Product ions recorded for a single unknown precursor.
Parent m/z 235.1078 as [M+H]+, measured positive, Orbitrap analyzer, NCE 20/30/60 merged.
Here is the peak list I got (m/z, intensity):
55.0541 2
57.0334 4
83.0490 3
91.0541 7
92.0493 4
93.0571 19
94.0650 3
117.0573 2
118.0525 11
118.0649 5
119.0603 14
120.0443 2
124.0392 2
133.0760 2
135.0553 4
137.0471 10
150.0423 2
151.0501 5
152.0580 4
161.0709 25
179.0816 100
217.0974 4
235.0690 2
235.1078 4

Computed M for [M+H]+: 235.1078 - 1.0073 = 234.1005
5 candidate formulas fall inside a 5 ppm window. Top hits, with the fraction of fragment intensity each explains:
C12H14N2O3 +0.3 ppm, 100%
C10H16F2N2S +1.3 ppm, 15%
C7H15ClN6O +4.0 ppm, 56%
C9H15FN2O4 -4.5 ppm, 13%
C6H15N6O2P +4.8 ppm, 93%
Fragment-based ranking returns C12H14N2O3; error = +0.3 ppm, RDBE = 7.
Peak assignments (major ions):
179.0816 C9H11N2O2+, loss of C3H4O
161.0709 C9H9N2O+, loss of C3H6O2 (methyl acetate or propionic acid)
137.0471 C7H7NO2+, loss of C5H8NO
119.0603 C7H7N2+, loss of C5H8O3
118.0649 C8H8N+, loss of C4H7NO3
118.0525 C7H6N2+, loss of C5H9O3
93.0571 C6H7N+, loss of C6H8NO3
Structural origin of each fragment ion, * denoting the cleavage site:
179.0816 *Nc1cc(C(=O)O)ccc1NC(*)C
Formula C12H14N2O3 - structure CC1Nc2ccc(C(=O)O)cc2NC(=O)C1C.
